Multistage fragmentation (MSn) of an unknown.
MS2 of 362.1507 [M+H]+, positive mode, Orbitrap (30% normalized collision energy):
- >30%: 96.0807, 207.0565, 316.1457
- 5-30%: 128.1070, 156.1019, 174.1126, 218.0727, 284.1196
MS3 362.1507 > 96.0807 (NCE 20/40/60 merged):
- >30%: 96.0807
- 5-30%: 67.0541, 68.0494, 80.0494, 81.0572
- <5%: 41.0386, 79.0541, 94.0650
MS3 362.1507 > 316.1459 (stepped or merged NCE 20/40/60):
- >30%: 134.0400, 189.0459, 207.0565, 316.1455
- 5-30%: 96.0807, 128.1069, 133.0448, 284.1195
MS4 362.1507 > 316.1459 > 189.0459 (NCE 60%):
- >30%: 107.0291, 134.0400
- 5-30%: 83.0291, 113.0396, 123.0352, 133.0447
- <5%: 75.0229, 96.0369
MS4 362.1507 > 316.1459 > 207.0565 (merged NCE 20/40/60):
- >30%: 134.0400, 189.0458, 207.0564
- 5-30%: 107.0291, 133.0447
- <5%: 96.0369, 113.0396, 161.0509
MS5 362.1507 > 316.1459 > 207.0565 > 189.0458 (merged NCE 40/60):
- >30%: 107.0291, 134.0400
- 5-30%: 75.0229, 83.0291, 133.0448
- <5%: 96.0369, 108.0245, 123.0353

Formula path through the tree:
C18H21FN3O4+ -(C12H11FN2O4)-> C6H10N+
C18H21FN3O4+ -(CH2O2)-> C17H19FN3O2+ -(C7H13NO)-> C10H6FN2O+
Q: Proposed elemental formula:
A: C18H20FN3O4
Q: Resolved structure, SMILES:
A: COCC1(C(=O)O)CCN(C(=O)c2cc(-c3ccc(F)cc3)n[nH]2)CC1
